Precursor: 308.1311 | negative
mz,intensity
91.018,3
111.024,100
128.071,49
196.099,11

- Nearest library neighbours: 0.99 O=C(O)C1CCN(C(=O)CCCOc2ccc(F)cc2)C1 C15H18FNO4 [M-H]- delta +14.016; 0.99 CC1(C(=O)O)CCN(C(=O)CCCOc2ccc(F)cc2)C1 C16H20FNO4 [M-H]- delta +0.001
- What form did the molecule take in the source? [M-H]-
- Which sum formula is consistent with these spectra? C16H20FNO4
- Major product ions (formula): 128.071 C6H10NO2-
- Which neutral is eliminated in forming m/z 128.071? C10H9FO2
- Molecular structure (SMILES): c1(OCCCC(=O)N2CCC(C(=O)O)CC2)ccc(F)cc1
- Instrument: Bruker timsTOF Pro 2
- Collision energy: 40 eV
- CCS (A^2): 191.8
